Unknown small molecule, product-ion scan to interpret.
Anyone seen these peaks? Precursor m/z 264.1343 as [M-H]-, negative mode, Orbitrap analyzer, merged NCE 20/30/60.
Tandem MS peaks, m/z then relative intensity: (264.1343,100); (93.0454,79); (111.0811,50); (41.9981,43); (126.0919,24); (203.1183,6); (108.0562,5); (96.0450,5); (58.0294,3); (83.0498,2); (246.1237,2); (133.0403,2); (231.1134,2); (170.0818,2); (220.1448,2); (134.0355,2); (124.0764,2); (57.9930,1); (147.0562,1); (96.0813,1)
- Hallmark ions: 41.9981 = cyanate
- Empirical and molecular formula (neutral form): C13H19N3O3
- Is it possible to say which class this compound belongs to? Organoheterocyclic compounds > Pyridines and derivatives
- Annotation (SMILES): O=C(CCCCCCC(=O)Nc1cccnc1)NO
- So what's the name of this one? pyroxamide
